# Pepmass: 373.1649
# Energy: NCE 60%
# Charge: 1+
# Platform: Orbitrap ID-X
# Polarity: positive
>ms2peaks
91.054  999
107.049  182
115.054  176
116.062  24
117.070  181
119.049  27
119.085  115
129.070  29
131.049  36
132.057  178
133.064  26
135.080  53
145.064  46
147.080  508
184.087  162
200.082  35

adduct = [M+H]+
formula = C22H20N4O2
rdbe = 15
smiles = COc1ccc(C2(c3nc(-c4cccc(-c5ccnn5C)c4)no3)CC2)cc1
